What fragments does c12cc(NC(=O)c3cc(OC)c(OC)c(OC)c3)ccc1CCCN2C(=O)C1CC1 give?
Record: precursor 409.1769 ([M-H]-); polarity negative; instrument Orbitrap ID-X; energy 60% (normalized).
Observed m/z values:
strong (>30%): 137.0237 379.1301 364.1063 335.1038
medium (5-30%): 135.0318 109.0288 120.0084 49.0078 155.0343 361.1192 81.0339 122.0003
